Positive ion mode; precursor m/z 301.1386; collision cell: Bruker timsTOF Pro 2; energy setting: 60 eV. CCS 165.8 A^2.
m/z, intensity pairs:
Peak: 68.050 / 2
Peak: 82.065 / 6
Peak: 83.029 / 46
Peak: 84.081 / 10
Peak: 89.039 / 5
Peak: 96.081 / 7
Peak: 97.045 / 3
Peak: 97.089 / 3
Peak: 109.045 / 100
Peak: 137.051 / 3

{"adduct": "[M+H]+", "formula": "C14H21FN2O2S", "smiles": "CNCC1CCN(S(=O)(=O)c2cc(C)ccc2F)CC1"}
